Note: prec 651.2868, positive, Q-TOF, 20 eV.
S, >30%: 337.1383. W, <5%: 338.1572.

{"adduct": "[2M+Na]+", "formula": "C15H18N6O2", "fragments": "337.1383 C15H18N6NaO2+"}
